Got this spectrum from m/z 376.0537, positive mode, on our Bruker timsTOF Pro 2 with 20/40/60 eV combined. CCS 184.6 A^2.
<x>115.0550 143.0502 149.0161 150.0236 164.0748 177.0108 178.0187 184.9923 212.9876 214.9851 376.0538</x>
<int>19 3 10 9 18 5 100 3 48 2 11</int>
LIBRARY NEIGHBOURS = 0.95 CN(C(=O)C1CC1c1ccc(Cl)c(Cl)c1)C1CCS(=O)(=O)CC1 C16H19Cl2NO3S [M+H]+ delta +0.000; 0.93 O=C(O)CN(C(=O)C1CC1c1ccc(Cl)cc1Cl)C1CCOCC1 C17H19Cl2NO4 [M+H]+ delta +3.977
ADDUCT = [M+H]+
FORMULA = C16H19Cl2NO3S
FRAGMENTS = 212.9876 C10H7Cl2O+, 164.0748 C6H14NO2S+, 115.0550 C9H7+
NAME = 4-[2-(3,4-dichlorophenyl)cyclopropanecarbonyl]-7-methyl-1lambda6,4-thiazepane-1,1-dione
SMILES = CC1CCN(C(=O)C2CC2c2ccc(Cl)c(Cl)c2)CCS1(=O)=O
